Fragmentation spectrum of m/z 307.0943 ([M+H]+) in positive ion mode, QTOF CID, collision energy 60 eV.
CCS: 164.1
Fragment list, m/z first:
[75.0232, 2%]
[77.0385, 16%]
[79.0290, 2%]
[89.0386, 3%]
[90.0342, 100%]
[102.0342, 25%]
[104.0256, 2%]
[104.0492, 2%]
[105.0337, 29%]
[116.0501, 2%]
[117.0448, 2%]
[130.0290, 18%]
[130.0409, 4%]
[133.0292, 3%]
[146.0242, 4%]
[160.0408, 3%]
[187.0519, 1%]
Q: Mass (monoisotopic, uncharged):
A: 306.0865
Q: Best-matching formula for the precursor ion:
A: C15H11N6O2+
Q: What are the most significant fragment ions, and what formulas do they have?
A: 130.0290 C8H4NO+, 77.0385 C6H5+
Q: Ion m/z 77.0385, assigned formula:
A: C6H5+
Q: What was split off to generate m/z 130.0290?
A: C7H7N5O
Q: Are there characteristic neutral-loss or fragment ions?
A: 77.0385 = phenyl
Q: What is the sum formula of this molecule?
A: C15H10N6O2
Q: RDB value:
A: 14
Q: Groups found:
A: benzene ring
Q: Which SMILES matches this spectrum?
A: c1(C)nnc(-c2ccccc2-c2nc(-c3cnccn3)no2)o1
